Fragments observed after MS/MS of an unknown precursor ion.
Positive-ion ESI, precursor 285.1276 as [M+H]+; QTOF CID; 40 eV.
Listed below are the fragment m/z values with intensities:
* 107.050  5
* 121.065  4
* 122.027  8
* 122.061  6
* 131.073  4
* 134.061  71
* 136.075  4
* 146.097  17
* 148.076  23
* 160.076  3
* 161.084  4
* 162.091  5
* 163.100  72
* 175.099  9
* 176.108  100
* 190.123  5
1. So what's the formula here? C13H20N2O3S
2. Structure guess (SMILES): Cc1ccc2c(c1)OC(C)CN2CCNS(C)(=O)=O
